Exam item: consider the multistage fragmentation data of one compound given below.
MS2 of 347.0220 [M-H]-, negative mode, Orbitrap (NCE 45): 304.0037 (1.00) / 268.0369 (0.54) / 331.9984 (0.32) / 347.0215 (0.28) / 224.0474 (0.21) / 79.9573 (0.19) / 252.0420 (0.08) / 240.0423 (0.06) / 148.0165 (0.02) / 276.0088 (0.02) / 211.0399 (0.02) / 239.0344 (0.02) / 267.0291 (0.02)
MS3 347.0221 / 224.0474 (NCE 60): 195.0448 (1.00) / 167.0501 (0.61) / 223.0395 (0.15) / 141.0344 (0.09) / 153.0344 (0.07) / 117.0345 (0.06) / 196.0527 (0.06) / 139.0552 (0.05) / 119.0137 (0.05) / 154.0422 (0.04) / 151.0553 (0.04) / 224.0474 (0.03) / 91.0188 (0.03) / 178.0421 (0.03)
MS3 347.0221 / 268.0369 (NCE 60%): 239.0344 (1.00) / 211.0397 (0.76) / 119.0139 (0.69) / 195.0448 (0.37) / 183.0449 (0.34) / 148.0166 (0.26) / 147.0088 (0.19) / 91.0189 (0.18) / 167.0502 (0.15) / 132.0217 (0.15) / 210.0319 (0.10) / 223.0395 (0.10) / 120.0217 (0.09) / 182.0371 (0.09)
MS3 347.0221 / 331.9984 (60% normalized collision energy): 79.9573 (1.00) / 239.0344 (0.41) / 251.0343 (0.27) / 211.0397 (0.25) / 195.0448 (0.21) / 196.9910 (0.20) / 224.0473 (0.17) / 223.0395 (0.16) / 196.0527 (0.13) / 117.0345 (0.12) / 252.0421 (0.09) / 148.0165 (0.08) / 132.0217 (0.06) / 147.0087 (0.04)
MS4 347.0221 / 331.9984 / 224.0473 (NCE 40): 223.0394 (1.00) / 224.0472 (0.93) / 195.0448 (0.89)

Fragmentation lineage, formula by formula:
C16H11O7S-, minus C2H3O4S gives C14H8O3-
C16H11O7S-, minus CH3 gives C15H8O7S-, minus CO4S gives C14H8O3-
Q: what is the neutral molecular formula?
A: C16H12O7S
Q: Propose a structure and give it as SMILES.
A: COc1ccc(-c2coc3cc(O)ccc3c2=O)cc1S(=O)(=O)O
